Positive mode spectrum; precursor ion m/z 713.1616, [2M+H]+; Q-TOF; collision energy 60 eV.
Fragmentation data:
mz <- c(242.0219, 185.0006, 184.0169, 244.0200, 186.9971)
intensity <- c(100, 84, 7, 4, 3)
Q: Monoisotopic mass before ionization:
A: 356.0775
Q: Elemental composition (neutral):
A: C15H17ClN2O6
Q: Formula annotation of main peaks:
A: 242.0219 C10H9ClNO4+; 185.0006 C8H6ClO3+; 184.0169 C8H7ClNO2+
Q: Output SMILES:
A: COc1cc(C(=O)N2CCCC2C(=O)O)cc(Cl)c1OCC(N)=O
